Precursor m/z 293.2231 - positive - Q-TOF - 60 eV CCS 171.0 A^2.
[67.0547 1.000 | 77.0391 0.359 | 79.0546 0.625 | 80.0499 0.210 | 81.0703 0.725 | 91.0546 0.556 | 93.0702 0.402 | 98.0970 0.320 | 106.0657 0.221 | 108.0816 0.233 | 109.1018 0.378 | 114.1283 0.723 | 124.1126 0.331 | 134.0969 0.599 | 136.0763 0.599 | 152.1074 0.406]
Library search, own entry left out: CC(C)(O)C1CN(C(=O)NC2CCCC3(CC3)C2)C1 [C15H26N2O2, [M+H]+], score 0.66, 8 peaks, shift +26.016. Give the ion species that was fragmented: [M+H]+. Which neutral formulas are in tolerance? C14H29FN2O3 (-1.4 ppm), C17H28N2O2 (+2.6 ppm), C15H33O3P (-3.1 ppm), C14H32N2O2S (-9.0 ppm); 9 CHNOPSFCl formulas within 10 ppm. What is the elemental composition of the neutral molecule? C17H28N2O2. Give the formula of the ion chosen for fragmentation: C17H29N2O2+. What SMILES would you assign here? O=C1CC(C(=O)N2CCCCCCC2)C2CCCCC2N1.
